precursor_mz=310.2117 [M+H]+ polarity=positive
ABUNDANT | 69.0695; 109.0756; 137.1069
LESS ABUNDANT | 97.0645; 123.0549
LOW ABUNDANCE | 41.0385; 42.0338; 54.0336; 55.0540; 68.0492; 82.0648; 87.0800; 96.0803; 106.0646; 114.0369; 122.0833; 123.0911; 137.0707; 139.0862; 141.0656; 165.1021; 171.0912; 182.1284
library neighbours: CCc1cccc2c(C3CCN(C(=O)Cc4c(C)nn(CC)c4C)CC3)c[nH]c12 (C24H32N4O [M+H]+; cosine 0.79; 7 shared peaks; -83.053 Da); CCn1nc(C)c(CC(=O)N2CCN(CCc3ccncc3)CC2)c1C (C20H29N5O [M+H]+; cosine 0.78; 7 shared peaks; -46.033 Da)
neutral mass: 309.2052
formula: C16H27N3O3
fragments: 165.1021 C9H13N2O+, 137.1069 C8H13N2+, 109.0756 C6H9N2+, 97.0645 C6H9O+, 69.0695 C5H9+, 68.0492 C4H6N+
smiles: CCn1nc(C)c(CC(=O)NC(C)(C)CCC(=O)OC)c1C
instrument: Orbitrap ID-X
collision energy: NCE 60%
